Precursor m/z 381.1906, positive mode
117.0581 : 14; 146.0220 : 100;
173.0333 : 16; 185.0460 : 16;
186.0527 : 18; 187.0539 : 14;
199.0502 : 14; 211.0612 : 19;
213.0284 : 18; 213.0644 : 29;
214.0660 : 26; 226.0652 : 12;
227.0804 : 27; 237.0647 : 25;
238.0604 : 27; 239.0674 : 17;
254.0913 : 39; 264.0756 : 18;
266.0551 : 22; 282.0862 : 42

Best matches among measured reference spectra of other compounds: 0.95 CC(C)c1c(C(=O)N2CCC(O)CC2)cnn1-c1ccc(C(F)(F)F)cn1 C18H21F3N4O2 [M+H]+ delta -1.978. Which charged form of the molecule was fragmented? [M+H]+. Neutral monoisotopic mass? 380.1824. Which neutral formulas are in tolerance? C20H28O7 (-0.5 ppm), C19H23F3N4O (+2.4 ppm), C16H24N6O5 (+6.6 ppm), C20H29ClN2O3 (-8.8 ppm), C17H31ClFN2O2P (+9.9 ppm); 70 CHNOPSFCl formulas within 10 ppm. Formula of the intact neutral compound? C19H23F3N4O. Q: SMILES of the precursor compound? FC(F)(F)c1ccc(-n2ncc(C(=O)N3CCCCC3C)c2C(C)C)nc1. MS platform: Bruker timsTOF Pro 2. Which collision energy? 60 eV. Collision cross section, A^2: 189.7.
